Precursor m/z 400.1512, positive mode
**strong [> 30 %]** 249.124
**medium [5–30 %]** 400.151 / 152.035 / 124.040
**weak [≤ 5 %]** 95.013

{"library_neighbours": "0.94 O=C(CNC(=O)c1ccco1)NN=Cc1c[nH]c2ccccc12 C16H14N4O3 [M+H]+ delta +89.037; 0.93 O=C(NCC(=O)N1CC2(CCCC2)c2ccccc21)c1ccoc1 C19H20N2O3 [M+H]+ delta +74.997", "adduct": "[M+H]+", "neutral_mass": "399.1430", "candidate_formulas": "C20H21N3O6 (+2.2 ppm), C16H20F3N7S (-3.4 ppm), C12H26ClN7O4S (-4.1 ppm), C15H30ClN3O3S2 (+5.5 ppm), C16H31FNO3PS2 (-7.0 ppm); 125 CHNOPSFCl formulas within 10 ppm", "formula": "C20H21N3O6", "groups": "amide; benzene ring; piperazine; furan", "smiles": "C1CN(C(=O)C2COc3ccccc3O2)CCN1C(=O)CNC(=O)c1ccco1", "instrument": "Bruker timsTOF Pro 2", "collision_energy": "20 eV", "ccs": "181.5"}
